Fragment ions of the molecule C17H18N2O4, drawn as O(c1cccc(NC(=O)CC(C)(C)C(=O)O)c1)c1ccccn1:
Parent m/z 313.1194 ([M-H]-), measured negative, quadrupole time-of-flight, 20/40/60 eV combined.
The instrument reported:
83.051 7 C5H7O-
94.030 95 C5H4NO-
127.040 46 C6H7O3-
144.046 3
185.072 100 C11H9N2O-
269.129 15 C16H17N2O2-
295.109 21 C17H15N2O3-
313.119 50 C17H17N2O4-
Ion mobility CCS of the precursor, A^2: 180.5
